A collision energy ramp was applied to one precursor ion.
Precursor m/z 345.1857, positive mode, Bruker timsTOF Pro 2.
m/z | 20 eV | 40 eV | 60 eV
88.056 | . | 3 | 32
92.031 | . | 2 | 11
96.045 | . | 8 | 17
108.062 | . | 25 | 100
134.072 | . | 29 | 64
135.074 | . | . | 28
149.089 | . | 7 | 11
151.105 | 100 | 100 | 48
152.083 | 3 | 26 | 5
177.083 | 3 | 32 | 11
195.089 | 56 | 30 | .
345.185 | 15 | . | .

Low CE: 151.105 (C6H13F2N2+) most intense. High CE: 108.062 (C4H8F2N+) most intense.
{"adduct": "[M+H]+", "fragments": "195.089 C8H11N4O2+, 177.083 C7H11F2N2O+, 151.105 C6H13F2N2+, 149.089 C6H11F2N2+, 108.062 C4H8F2N+, 96.045 C5H6NO+, 92.031 C3H4F2N+, 88.056 C4H7FN+", "formula": "C14H22F2N6O2", "smiles": "O=C(NCc1nnc(C2CCCO2)[nH]1)N1CCN(CC(F)F)CC1"}
